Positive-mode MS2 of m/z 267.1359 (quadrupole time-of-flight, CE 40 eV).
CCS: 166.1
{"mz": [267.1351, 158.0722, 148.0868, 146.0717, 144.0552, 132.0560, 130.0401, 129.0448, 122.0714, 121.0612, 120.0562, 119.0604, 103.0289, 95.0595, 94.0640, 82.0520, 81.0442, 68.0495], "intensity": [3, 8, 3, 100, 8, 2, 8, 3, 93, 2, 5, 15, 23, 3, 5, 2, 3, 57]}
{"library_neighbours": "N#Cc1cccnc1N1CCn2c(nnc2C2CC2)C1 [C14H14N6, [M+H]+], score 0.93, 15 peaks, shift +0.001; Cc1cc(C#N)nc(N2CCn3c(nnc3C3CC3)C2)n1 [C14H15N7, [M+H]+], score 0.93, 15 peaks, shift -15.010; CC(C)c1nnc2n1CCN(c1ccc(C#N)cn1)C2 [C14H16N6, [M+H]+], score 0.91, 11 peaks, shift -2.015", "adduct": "[M+H]+", "formula": "C14H14N6", "fragments": "146.0717 C8H8N3+; 122.0714 C6H8N3+; 103.0289 C6H3N2+", "name": "6-{3-cyclopropyl-5H,6H,7H,8H-[1,2,4]triazolo[4,3-a]pyrazin-7-yl}pyridine-3-carbonitrile", "smiles": "N#Cc1ccc(N2CCn3c(nnc3C3CC3)C2)nc1"}
